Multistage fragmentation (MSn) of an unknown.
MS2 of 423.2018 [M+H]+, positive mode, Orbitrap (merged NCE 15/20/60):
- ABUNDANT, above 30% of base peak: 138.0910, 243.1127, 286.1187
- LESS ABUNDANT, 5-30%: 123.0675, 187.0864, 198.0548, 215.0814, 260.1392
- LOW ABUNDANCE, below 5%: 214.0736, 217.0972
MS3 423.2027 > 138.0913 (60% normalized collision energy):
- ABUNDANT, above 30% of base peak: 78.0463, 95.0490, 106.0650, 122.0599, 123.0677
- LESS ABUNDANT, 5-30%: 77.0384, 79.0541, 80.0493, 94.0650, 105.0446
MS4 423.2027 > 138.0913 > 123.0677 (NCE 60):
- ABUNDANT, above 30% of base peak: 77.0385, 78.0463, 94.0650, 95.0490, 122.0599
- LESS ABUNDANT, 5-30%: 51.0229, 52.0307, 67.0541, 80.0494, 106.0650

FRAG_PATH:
C23H27N4O4+ -(C15H15N3O3)-> C8H12NO+ -(CH3)-> C7H9NO+
What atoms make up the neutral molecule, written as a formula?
C23H26N4O4
Output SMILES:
CCOc1ccc(-c2ccc(=O)n(CCNC(=O)Nc3cc(C)ccc3OC)n2)cc1
